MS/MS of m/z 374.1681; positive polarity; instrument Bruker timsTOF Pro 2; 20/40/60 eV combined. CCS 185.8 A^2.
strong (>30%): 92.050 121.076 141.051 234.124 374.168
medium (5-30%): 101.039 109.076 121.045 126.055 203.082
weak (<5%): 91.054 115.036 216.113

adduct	[M+H]+
formula	C20H21F2N3O2
smiles	CC(c1ccc(F)c(F)c1)N(C)C(=O)C1CC(=O)N(Cc2ccccn2)C1
